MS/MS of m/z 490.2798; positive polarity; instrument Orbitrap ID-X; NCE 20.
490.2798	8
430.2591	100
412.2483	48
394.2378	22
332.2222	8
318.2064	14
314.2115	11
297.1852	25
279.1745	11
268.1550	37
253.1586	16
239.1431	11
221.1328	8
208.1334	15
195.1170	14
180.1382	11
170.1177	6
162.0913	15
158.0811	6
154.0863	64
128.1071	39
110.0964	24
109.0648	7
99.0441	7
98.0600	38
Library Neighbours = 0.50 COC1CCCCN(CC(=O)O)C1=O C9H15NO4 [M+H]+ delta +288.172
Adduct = [M+H-H2O]+
Candidate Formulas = C27H41NO8 (-0.3 ppm), C20H44ClF2N5O3S (+1.9 ppm), C21H42F4N3O4P (-3.6 ppm); 70 CHNOPSFCl formulas within 5 ppm
Formula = C27H41NO8
Neutral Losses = C2H4O2 (acetic acid) to 430.2591
Class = Fatty Acyls
Np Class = Fatty acids / Fatty amides
Groups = ester, amide, alcohol, epoxide
Smiles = CC(=O)OC(C)C=CC(=O)NC1CC(C)C(CC=C(C)C=CC2OC(C)(O)CC3(CO3)C2O)OC1C
Reported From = Burkholderia thailandensis
